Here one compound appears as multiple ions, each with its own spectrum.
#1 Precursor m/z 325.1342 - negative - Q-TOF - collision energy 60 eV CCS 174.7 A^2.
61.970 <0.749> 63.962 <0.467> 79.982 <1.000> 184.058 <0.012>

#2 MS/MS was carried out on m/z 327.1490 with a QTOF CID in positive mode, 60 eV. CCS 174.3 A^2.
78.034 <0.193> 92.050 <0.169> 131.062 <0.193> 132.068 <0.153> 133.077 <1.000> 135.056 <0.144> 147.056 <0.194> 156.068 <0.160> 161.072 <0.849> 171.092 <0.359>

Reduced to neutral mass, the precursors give 326.1415 from 325.1342 as [M-H]-; 326.1417 from 327.1490 as [M+H]+.
Question: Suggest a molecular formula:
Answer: C14H22N4O3S
Question: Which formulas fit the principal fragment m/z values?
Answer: from the [M-H]- precursor, 79.982 H2NO2S-, 63.962 O2S-, 61.970 NOS-
Question: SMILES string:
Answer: CC(CNC(=O)c1cccnc1N1CCCCC1)S(N)(=O)=O
